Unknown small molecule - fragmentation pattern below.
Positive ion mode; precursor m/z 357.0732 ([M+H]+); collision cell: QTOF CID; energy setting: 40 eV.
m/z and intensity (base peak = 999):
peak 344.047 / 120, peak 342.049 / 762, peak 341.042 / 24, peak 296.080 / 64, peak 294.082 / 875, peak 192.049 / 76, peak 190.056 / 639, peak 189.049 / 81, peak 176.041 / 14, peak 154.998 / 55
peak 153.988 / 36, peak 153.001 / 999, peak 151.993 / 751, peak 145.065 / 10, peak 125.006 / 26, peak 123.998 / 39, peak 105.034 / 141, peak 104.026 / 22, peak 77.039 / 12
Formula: C18H16N2O2S2
Smiles: CS(=O)c1ccc(C(=O)Nc2ccc3nc(C4CC4)sc3c2)cc1
